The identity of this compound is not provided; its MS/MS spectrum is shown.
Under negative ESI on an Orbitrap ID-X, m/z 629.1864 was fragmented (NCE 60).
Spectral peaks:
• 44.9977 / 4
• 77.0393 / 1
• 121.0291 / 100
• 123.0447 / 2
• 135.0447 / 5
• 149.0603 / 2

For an [M+HCOO]- ion, the uncharged species has mass 629.1864 - 44.9982 = 584.1882 Da.
A 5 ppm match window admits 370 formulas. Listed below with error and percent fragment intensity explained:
C25H32F4O11 +0.2 ppm, 100%
C27H24N10O6 +0.3 ppm, 100%
C36H34Cl2O3 -0.5 ppm, 100%
C30H32O12 -2.0 ppm, 100%
Parsimony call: C30H32O12 (-2.0 ppm, RDBE 15) beats C25H32F4O11, which covers the fragments equally but needs more heteroatom kinds.
Top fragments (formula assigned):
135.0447 C8H7O2-, loss of C23H26O12
121.0291 C7H5O2-, loss of C24H28O12
44.9977 CHO2-, loss of C30H32O12
Answer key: Benzoylpaeoniflorin (C30H32O12); SMILES CC12CC3(O)OC(O1)C1(COC(=O)c4ccccc4)C3CC21OC1OC(COC(=O)c2ccccc2)C(O)C(O)C1O
So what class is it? Prenol lipids / Terpene glycosides
